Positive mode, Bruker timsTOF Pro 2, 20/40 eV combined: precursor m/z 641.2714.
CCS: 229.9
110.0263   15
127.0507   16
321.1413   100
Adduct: [2M+H]+
Formula: C17H18F2N2O2
Fragments: 321.1413 C17H19F2N2O2+, 127.0507 C5H7N2O2+
Smiles: Cc1ocnc1C(=O)NCC1(c2cccc(F)c2F)CCCC1
Name: N-{[1-(2,3-difluorophenyl)cyclopentyl]methyl}-5-methyl-1,3-oxazole-4-carboxamide
